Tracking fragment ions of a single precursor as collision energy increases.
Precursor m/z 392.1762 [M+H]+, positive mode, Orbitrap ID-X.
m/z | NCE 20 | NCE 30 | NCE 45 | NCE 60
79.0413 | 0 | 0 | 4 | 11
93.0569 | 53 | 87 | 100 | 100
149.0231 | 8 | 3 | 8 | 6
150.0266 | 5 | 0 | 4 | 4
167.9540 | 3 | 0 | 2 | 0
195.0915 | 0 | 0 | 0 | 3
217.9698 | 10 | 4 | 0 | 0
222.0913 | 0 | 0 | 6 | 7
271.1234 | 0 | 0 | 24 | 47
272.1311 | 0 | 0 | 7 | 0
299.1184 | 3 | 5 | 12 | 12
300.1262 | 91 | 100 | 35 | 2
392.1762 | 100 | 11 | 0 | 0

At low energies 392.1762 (C26H22N3O+) dominates the spectrum; 93.0569 (C6H7N+) does so at high energies.
Fragments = 300.1262 C20H16N2O+; 299.1184 C20H15N2O+; 271.1234 C19H15N2+; 93.0569 C6H7N+; 79.0413 C5H5N+
Formula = C26H21N3O
Class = Organoheterocyclic compounds > Indoles and derivatives
Smiles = c1(N2C(=O)C(Cc3ccncc3)(Cc3ccncc3)c3ccccc32)ccccc1
Name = Linopirdine
